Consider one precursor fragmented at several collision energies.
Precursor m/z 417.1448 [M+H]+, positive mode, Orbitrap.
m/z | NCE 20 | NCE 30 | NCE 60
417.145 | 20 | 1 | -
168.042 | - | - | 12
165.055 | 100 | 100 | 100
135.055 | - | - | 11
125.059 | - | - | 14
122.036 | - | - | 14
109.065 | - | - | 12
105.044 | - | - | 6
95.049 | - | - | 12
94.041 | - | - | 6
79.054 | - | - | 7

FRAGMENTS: 165.055 C9H9O3+; 125.059 C7H9O2+; 122.036 C7H6O2+; 109.065 C7H9O+; 95.049 C6H7O+
FORMULA: C24H20N2O5
SMILES: COc1ccc(OC)c(C(=O)c2oc3cc(NC(=O)c4ccccn4)ccc3c2C)c1
